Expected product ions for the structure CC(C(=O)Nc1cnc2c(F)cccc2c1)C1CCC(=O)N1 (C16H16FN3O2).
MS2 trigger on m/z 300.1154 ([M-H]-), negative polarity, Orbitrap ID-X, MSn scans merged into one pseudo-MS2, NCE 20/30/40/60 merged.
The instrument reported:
strong (>30%): 134.0412 161.0517
medium (5-30%): 64.0192 114.0351 300.1147
weak (<5%): 65.0145 74.0037 159.0366
